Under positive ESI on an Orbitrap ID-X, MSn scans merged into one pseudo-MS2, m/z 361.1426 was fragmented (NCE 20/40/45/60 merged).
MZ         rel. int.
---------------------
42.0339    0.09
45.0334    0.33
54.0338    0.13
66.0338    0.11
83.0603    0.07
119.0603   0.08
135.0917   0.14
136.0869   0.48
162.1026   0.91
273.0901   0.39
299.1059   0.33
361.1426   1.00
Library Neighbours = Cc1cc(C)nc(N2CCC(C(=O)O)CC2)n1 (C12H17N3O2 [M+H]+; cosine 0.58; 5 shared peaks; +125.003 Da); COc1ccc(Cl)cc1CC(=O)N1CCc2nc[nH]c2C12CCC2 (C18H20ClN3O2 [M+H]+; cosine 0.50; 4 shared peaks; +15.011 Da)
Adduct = [M+H]+
Formula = C18H21ClN4O2
Class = Pyrazoles
Smiles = Cc1cc(NCCOCCO)n2nc(-c3ccc(Cl)cc3)c(C)c2n1
